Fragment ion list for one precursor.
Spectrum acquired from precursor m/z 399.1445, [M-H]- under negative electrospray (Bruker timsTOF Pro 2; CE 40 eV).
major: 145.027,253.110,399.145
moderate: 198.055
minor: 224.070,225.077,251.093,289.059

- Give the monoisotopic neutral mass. 400.1511
- What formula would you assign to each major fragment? 253.110 C14H13N4O-, 145.027 C7H4F3-
- Candidate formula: C21H19F3N4O
- Compound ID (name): N-(4-{5H,6H,7H,8H,9H-[1,2,4]triazolo[4,3-a]azepin-3-yl}phenyl)-4-(trifluoromethyl)benzamide
- Please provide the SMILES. O=C(Nc1ccc(-c2nnc3n2CCCCC3)cc1)c1ccc(C(F)(F)F)cc1
